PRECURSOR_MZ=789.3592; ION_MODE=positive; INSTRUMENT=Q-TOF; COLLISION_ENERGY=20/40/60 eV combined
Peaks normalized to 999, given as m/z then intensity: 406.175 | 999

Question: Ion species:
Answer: [2M+Na]+
Question: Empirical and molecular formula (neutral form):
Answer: C21H25N3O4
Question: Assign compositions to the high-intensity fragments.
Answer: 406.175 C21H25N3NaO4+
Question: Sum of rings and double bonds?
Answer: 11
